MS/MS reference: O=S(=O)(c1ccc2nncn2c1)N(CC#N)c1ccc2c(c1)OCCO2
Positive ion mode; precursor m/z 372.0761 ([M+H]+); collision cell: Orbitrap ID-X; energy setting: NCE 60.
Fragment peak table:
pk 95.0474 3; pk 105.0442 3; pk 106.0521 11; pk 119.0473 100; pk 120.0551 6; pk 134.0470 12; pk 136.0503 2; pk 150.0545 21; pk 151.0372 15; pk 184.0172 20; pk 189.0656 2; pk 190.0732 27
